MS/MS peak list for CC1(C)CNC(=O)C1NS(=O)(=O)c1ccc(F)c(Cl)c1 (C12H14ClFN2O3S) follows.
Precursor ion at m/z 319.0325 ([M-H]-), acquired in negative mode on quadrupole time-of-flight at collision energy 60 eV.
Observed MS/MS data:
63.965 3
127.088 6 C6H11N2O-
128.992 100 C6H3ClF-
192.954 19 C6H3ClFO2S-
207.966 3 C6H4ClFNO2S-
